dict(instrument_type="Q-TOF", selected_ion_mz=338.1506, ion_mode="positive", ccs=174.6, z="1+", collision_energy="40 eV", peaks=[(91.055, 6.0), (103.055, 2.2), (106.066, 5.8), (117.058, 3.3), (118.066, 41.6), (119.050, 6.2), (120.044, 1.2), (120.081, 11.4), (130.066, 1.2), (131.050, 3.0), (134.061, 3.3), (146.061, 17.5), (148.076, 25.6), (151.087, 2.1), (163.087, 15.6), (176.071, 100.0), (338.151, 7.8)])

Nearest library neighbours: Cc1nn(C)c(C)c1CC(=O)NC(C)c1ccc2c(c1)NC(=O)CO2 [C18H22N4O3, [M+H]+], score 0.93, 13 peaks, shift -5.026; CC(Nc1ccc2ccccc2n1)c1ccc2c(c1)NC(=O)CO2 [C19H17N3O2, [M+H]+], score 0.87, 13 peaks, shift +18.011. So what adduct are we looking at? [M+H]+. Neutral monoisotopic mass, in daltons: 337.1426. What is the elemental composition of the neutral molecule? C19H19N3O3. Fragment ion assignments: 176.071 C10H10NO2+; 148.076 C9H10NO+; 118.066 C8H8N+. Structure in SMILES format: CC(NC(=O)C1CC1c1cccnc1)c1ccc2c(c1)NC(=O)CO2.
